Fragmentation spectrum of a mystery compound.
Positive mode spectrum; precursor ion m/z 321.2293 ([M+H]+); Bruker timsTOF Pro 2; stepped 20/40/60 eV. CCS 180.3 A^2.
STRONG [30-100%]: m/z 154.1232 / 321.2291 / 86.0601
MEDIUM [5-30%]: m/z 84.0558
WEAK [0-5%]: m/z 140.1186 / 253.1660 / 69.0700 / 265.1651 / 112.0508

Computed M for [M+H]+: 321.2293 - 1.0073 = 320.2220
Of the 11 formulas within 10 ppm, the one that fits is C17H28N4O2 (+2.5 ppm, RDBE 6).
Peak-by-peak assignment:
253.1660 C12H21N4O2+, loss of C5H8
154.1232 C9H16NO+, loss of C8H13N3O
140.1186 C7H14N3+, loss of C10H15NO2
86.0601 C4H8NO+, loss of C13H21N3O
84.0558 C3H6N3+, loss of C14H23NO2
Likely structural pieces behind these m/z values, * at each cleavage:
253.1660 *N1CCOCC1C(=O)Nc1cnn(C(C)(C)C)c1
154.1232 *C1COCCN1C1CCCC1
140.1186 *Nc1cnn(C(C)(C)C)c1
86.0601 *C1COCCN1*
Confirmed: CC(C)(C)n1cc(NC(=O)C2COCCN2C2CCCC2)cn1 (C17H28N4O2).
